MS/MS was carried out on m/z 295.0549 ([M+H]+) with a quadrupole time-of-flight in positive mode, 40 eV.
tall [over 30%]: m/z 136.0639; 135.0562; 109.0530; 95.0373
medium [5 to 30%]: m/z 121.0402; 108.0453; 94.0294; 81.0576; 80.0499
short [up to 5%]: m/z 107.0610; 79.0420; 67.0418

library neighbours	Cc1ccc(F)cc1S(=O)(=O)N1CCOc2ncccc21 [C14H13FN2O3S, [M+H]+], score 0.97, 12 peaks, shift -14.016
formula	C13H11FN2O3S
precursor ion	C13H12FN2O3S+
fragments	121.0402 C6H5N2O+; 81.0576 C5H7N+; 80.0499 C5H6N+; 67.0418 C4H5N+
groups	sulfonamide, benzene ring, pyridine, aryl fluoride
smiles	O=S(=O)(c1ccccc1F)N1CCOc2ncccc21
